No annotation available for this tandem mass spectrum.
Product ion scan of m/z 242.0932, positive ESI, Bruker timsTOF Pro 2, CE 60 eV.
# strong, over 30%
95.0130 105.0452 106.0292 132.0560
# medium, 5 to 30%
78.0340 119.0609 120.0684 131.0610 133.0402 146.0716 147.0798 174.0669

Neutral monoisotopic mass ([M+H]+): 242.0932 - 1.0073 = 241.0859 Da
The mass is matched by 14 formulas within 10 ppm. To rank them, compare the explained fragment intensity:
C13H11N3O2 +3.3 ppm, 100%
C8H12ClN7 +6.9 ppm, 100%
C10H12FN3O3 -1.4 ppm, 96%
C5H13ClFN7O +2.1 ppm, 95%
In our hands C13H11N3O2 and C8H12ClN7 covered the product ions equally; we went with C13H11N3O2 (+3.3 ppm, RDBE 10).
How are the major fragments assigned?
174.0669 C9H8N3O+, loss of C4H4O
146.0716 C8H8N3+, loss of C5H4O2
132.0560 C7H6N3+, loss of C6H6O2
131.0610 C8H7N2+, loss of C5H5NO2
119.0609 C7H7N2+, loss of C6H5NO2
95.0130 C5H3O2+, loss of C8H9N3
Rough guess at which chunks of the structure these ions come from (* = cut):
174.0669 *C(=O)Nc1ccc2c(c1)ncn2C
146.0716 *Nc1ccc2c(c1)ncn2C
132.0560 *Nc1ccc2c(c1)ncn2*
131.0610 *c1ccc2c(c1)ncn2C
Structure: Cn1cnc2cc(NC(=O)c3ccco3)ccc21 (C13H11N3O2).
